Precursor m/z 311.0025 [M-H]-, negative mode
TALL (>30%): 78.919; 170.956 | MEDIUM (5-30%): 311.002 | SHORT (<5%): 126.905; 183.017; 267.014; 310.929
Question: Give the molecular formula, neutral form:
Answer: C12H13BrN2O3
Question: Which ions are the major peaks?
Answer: 170.956 C5H4BrN2-, 78.919 Br-
Question: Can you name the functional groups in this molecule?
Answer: carboxylic acid, amide, pyridine, aryl bromide
Question: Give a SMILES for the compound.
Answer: O=C(O)C1CCC(C(=O)Nc2ccc(Br)cn2)C1
Question: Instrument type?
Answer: Orbitrap ID-X, MSn scans merged into one pseudo-MS2
Question: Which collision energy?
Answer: NCE 20/30/40/60 merged
